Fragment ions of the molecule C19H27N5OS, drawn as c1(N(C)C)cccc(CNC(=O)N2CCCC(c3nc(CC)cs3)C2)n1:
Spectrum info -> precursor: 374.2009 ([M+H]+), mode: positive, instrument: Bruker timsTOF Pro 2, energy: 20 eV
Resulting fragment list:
135.093 3 C8H11N2+
178.098 100 C9H12N3O+
197.111 45 C10H17N2S+
199.109 3
374.201 18 C19H28N5OS+
Collision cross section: 185.3
